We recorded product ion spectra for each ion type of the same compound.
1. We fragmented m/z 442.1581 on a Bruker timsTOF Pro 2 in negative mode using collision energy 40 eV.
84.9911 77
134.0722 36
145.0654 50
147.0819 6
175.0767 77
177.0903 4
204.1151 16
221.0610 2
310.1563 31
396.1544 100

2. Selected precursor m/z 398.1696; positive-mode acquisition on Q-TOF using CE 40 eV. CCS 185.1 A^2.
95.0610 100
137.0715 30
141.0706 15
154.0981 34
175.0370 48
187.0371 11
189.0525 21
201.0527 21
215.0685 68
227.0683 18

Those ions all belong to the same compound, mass 397.1599 from 442.1581 as [M+HCOO]-, 397.1623 from 398.1696 as [M+H]+.
Q: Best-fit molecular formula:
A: C19H22F3N3O3
Q: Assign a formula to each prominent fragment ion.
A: from the [M+H]+ precursor, 215.0685 C11H10F3O+, 201.0527 C10H8F3O+, 189.0525 C9H8F3O+, 175.0370 C8H6F3O+, 137.0715 C7H9N2O+
Q: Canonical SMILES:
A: Cn1cc(CCC(=O)NC2(c3cccc(OC(F)(F)F)c3)CCOCC2)cn1
